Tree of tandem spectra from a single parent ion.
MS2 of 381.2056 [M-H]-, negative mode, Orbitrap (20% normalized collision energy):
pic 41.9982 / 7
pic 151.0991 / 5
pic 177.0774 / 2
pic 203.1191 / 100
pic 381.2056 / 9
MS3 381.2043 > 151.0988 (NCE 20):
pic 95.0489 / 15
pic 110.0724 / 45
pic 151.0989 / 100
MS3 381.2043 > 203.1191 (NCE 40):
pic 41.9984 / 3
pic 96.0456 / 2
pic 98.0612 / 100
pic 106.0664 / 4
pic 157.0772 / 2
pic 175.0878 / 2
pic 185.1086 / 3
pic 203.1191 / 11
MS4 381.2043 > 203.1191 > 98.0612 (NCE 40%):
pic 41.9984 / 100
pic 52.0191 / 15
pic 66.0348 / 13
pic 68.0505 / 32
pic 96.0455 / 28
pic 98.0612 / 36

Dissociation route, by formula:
C20H25N6O2- -(C13H14N2O2)-> C7H11N4-
C20H25N6O2- -(C8H10N4O)-> C12H15N2O- -(C7H7N)-> C5H8NO-
FORMULA	C20H26N6O2
SMILES	c1(CN2CCCCC2=O)cccc(NC(=O)NC2CCc3nnc(C)n3C2)c1
